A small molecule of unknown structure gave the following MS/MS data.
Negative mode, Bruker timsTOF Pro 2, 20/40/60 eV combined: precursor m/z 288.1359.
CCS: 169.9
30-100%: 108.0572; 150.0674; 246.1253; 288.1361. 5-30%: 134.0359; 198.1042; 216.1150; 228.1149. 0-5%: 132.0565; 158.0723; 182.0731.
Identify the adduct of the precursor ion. [M-H]-. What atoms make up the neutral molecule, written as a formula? C15H19N3O3. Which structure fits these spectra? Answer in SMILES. CC(=O)Nc1cccnc1NC(=O)C1CCOC1C1CC1. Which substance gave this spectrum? rac-(2R,3S)-2-cyclopropyl-N-(3-acetamidopyridin-2-yl)oxolane-3-carboxamide.
